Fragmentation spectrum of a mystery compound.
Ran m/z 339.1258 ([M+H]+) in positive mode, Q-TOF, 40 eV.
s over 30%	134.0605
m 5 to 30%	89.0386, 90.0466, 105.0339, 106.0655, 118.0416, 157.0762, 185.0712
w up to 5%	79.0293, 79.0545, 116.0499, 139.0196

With [M+H]+ as the ion type, we get M = 339.1258 - 1.0073 = 338.1185.
Elemental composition C18H15FN4O2 (+1.8 ppm, RDBE 13), picked from 75 formulas within 10 ppm.
Major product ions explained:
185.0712 C11H9N2O+, loss of C7H7FN2O
157.0762 C10H9N2+, loss of C8H7FN2O2
134.0605 C8H8NO+, loss of C10H8FN3O
116.0499 C8H6N+, loss of C10H10FN3O2
106.0655 C7H8N+, loss of C11H8FN3O2
105.0339 C7H5O+, loss of C11H11FN4O; benzoyl
89.0386 C7H5+, loss of C11H11FN4O2
Output: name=2-fluoro-4-{4-[(1H-pyrazol-1-yl)methyl]benzamido}benzamide; formula=C18H15FN4O2; smiles=NC(=O)c1ccc(NC(=O)c2ccc(Cn3cccn3)cc2)cc1F
